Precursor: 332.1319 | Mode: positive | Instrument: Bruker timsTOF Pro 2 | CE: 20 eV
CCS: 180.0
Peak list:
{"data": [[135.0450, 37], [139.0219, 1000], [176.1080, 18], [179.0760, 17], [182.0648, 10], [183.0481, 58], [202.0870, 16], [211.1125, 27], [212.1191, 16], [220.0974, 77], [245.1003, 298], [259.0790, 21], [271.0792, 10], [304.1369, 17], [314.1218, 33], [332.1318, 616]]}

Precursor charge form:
[M+H]+
Formula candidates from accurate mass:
C18H21NO3S (+1.2 ppm), C8H19F2N7O3S (+2.4 ppm), C11H18FN7O2S (+5.9 ppm), C14H21NO8 (-6.3 ppm), C14H23ClN3O2P (+9.0 ppm); 55 CHNOPSFCl formulas within 10 ppm
State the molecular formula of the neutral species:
C18H21NO3S
Annotated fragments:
314.1218 C18H20NO2S+, 220.0974 C12H14NO3+, 183.0481 C9H11O2S+, 139.0219 C7H7OS+, 135.0450 C8H7O2+
Functional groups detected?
amide; methoxy; benzene ring; morpholine; thiophene
Structure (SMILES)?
c1(C2CN(C(=O)c3csc(C)c3C)CCO2)cccc(OC)c1
What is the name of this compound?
4-(4,5-dimethylthiophene-3-carbonyl)-2-(3-methoxyphenyl)morpholine
